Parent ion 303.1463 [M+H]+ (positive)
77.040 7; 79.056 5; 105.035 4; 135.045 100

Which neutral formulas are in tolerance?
C10H21F3N4OS (+0.7 ppm), C14H26Cl2F2 (+3.5 ppm), C15H18N4O3 (+3.8 ppm), C12H24F2O4S (+8.9 ppm); 32 CHNOPSFCl formulas within 10 ppm
Which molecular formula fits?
C15H18N4O3
Key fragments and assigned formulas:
135.045 C8H7O2+, 105.035 C7H5O+, 79.056 C6H7+, 77.040 C6H5+
For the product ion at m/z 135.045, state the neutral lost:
C7H12N4O
Proposed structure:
n1cnc(C2CCC(CNCc3cccc4c3OCO4)O2)[nH]1
Which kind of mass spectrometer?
Bruker timsTOF Pro 2
Collision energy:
40 eV
Collision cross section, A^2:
167.5
